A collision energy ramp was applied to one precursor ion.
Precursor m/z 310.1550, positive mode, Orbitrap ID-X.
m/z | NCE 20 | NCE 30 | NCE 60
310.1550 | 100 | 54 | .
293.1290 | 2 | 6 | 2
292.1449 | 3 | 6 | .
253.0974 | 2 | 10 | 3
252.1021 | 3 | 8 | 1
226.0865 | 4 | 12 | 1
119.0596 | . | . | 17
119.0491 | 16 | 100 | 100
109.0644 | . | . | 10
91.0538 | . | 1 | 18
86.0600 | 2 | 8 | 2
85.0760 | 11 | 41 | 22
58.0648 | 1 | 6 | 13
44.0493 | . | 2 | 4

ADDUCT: [M+H]+
FORMULA: C18H19N3O2
SMILES: Cc1ccc(-c2cc(N3CCN(C)CC3)c(C#N)c(=O)o2)cc1
